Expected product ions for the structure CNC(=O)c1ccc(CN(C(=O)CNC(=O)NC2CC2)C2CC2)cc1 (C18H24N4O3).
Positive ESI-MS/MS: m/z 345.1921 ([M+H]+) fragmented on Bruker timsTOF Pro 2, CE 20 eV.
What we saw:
No.	mass	RelativeIntensity [%]
1	113.071	3
2	141.066	17
3	148.076	21
4	177.103	11
5	205.134	45
6	231.113	6
7	262.156	100
8	288.134	12
Ion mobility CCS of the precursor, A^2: 176.2
